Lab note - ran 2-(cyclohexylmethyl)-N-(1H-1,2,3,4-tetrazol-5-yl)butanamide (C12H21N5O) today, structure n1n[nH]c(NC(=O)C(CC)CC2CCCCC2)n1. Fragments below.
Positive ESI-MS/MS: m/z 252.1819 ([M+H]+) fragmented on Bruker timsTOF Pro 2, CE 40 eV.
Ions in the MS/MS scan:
data = {
    97.1015: 0.11,
    87.0429: 0.02,
    86.0463: 1.00,
    83.0854: 0.45,
    69.0706: 0.10
}
